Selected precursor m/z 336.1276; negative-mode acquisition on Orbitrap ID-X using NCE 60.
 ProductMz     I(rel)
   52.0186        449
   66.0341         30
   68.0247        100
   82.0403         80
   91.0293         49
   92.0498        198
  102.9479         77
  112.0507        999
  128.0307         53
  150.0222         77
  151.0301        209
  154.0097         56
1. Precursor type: [M-H]-
2. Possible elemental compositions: C15H17F2N5O2 (-0.5 ppm), C12H21ClF5N3 (+1.4 ppm), C18H16FN5O (+2.9 ppm); 25 CHNOPSFCl formulas within 5 ppm
3. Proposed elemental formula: C15H17F2N5O2
4. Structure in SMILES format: COCc1cn(C2CCN(C(=O)Nc3c(F)cccc3F)C2)nn1
